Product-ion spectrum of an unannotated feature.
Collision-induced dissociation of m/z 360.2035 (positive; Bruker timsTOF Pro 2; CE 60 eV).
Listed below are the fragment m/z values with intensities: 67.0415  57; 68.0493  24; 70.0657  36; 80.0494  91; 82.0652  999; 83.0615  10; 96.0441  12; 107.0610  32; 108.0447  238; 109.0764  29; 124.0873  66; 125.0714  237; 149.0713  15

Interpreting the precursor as [M+H]+ gives M = 360.2035 - 1.0073, i.e. 359.1962 Da.
40 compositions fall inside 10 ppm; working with C18H25N5O3 (+1.3 ppm; RDBE 9).
Which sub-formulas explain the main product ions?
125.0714 C6H9N2O+, loss of C12H17N3O2
124.0873 C6H10N3+, loss of C12H16N2O3
108.0447 C6H6NO+, loss of C12H20N4O2
107.0610 C6H7N2+, loss of C12H19N3O3
82.0652 C5H8N+, loss of C13H18N4O3
80.0494 C5H6N+, loss of C13H20N4O3
70.0657 C4H8N+, loss of C14H18N4O3; pyrrolinium (proline/pyrrolidine immonium)
67.0415 C4H5N+, loss of C14H21N4O3
Assign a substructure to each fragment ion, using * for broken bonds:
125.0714 *Cc1noc(CCC)n1
108.0447 *Cc1cc(O*)ccn1
107.0610 *NCc1cc(*)ccn1
82.0652 *CN1CCC(*)C1
This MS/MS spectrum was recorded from CCCc1nc(CN2CCC(Oc3ccnc(CNC(C)=O)c3)C2)no1, which has the formula C18H25N5O3.
